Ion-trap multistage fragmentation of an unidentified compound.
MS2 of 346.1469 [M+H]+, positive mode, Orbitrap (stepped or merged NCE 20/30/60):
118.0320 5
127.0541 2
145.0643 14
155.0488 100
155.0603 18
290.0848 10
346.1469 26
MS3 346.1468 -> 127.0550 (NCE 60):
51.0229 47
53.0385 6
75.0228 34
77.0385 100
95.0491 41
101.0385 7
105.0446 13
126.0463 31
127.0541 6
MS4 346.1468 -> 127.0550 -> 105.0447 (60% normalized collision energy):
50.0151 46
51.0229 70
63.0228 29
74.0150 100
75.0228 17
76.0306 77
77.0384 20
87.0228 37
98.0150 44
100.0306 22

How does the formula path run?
C19H24NO3S+ -(C9H17NO3S)-> C10H7+
Which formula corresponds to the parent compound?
C19H23NO3S
What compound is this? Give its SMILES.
CC(C)(C)S(=O)(=O)C1CCN(C(=O)c2ccc3ccccc3c2)C1
